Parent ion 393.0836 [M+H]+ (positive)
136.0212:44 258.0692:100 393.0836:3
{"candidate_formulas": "C20H16N4OS2 (-0.6 ppm), C18H18FN2O3PS (+0.9 ppm), C12H9F5N8O2 (-1.4 ppm), C17H14F2N4O3S (+2.2 ppm), C9H18F6N4O2S2 (-3.1 ppm); 103 CHNOPSFCl formulas within 5 ppm", "formula": "C20H16N4OS2", "fragments": "258.0692 C13H12N3OS+; 136.0212 C7H6NS+", "smiles": "Cc1ccccc1-n1nc2c(c1NC(=O)c1nc3ccccc3s1)CSC2", "instrument": "Orbitrap ID-X", "collision_energy": "30% (normalized)"}
